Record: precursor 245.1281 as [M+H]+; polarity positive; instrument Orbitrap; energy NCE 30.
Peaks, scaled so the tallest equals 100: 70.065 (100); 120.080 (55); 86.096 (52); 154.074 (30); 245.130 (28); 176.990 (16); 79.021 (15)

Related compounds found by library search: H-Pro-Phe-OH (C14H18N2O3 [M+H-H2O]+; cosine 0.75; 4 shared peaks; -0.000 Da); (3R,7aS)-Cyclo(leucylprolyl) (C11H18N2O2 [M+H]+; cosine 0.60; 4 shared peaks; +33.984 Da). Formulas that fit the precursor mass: C14H16N2O2 (-1.5 ppm), C9H16F4N2O (+3.9 ppm), C7H16N8S (-4.3 ppm); 7 CHNOPSFCl formulas within 5 ppm. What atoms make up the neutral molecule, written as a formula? C14H16N2O2. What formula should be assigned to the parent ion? C14H17N2O2+. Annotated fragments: 154.074 C7H10N2O2+; 120.080 C8H10N+; 70.065 C4H8N+. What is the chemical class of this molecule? Organic acids and derivatives > Carboxylic acids and derivatives > Amino acids, peptides, and analogues. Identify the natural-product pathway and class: Amino acids and Peptides / Small peptides / Dipeptides. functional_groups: lactam, benzene ring, piperazine, pyrrolidine. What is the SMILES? O=C1NC(Cc2ccccc2)C(=O)N2CCCC12. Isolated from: Streptomyces xiamenensis, Vibrio anguillarum and 13 more.
